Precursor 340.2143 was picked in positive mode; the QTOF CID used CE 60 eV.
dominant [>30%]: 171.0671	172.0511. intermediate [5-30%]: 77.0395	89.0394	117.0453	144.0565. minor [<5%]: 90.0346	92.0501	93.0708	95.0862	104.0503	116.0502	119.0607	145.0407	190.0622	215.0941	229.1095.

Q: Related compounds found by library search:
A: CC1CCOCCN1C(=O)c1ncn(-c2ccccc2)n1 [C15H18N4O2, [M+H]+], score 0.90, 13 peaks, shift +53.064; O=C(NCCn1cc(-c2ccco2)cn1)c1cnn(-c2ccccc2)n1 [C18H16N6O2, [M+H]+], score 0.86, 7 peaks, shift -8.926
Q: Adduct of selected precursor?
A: [M+H]+
Q: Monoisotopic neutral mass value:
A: 339.2059
Q: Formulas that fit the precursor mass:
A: C19H25N5O (+3.3 ppm), C14H25F4N5 (+7.1 ppm), C13H30ClN5O3 (+9.7 ppm); 20 CHNOPSFCl formulas within 10 ppm
Q: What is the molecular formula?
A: C19H25N5O
Q: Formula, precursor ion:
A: C19H26N5O+
Q: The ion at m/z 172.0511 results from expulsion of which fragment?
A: C10H20N2
Q: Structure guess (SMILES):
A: n1cn(-c2ccccc2)nc1C(=O)N1CCN(C)CC12CCCCC2
Q: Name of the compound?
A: 4-methyl-1-(1-phenyl-1H-1,2,4-triazole-3-carbonyl)-1,4-diazaspiro[5.5]undecane
